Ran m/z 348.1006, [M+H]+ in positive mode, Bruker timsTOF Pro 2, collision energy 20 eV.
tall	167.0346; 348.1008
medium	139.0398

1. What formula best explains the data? C18H18ClNO4
2. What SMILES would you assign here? Cc1occc(=O)c1OCC(=O)N1CCCCc2cc(Cl)ccc21
3. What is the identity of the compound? 3-[2-(7-chloro-2,3,4,5-tetrahydro-1H-1-benzazepin-1-yl)-2-oxoethoxy]-2-methyl-4H-pyran-4-one
